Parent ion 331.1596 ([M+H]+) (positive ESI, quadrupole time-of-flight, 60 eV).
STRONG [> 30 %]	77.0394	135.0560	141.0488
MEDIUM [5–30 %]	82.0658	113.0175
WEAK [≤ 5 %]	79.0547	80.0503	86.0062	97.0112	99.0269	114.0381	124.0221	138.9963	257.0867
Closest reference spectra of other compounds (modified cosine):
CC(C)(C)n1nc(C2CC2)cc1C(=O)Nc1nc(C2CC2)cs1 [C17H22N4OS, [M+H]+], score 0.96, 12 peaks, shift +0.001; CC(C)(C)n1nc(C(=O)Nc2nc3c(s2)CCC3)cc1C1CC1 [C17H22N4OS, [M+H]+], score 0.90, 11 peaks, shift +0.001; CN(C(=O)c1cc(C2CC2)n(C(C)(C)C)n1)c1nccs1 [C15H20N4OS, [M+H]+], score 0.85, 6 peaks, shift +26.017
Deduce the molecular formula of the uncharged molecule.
C17H22N4OS
Main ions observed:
141.0488 C6H9N2S+, 135.0560 C7H7N2O+, 113.0175 C4H5N2S+
Annotation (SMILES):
CC(C)(C)n1nc(C(=O)Nc2nc(C3CC3)cs2)cc1C1CC1
